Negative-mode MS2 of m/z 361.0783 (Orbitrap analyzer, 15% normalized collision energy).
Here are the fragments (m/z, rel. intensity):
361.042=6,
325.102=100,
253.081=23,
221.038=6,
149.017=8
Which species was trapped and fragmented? [M+Cl]-. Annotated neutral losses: ClH (hydrogen chloride) to 325.102. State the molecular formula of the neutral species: C18H18N2O2S. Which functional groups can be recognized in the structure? carboxylic acid; thioether; benzene ring; imidazole. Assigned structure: O=C(O)CCn1c(SCCc2ccccc2)nc2ccccc21.
